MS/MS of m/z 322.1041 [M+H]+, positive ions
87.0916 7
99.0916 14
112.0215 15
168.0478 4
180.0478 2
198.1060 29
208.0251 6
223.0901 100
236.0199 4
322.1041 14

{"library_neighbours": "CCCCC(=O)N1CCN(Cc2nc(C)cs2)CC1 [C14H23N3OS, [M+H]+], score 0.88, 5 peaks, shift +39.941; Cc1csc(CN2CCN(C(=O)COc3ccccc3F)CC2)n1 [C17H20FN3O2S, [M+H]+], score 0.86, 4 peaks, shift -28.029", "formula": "C15H19N3OS2", "smiles": "Cc1csc(CN2CCN(C(=O)Cc3cccs3)CC2)n1", "instrument": "Orbitrap ID-X", "collision_energy": "NCE 30%"}
